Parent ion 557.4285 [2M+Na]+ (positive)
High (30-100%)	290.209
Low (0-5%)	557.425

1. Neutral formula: C16H29NO2
2. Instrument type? Bruker timsTOF Pro 2
3. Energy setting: 20 eV
4. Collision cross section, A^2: 252.0
